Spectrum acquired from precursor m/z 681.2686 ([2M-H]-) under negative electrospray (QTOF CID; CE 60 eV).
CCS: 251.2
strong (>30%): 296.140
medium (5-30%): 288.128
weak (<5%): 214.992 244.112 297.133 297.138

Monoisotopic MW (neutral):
341.1376
Which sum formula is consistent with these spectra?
C18H19N3O4
What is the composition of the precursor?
C36H37N6O8-
Moieties:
carboxylic acid; amide; benzene ring; furan; pyrazole
Candidate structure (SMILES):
n1(CCC)nc(C)c(C(=O)Nc2ccc3oc(C(=O)O)cc3c2)c1C
